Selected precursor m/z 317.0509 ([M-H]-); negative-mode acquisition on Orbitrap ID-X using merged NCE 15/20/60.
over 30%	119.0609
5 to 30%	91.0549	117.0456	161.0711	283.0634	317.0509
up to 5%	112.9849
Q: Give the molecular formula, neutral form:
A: C16H15ClN2OS
Q: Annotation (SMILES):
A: O=C(CSCc1ccc(Cl)cc1)NN=Cc1ccccc1
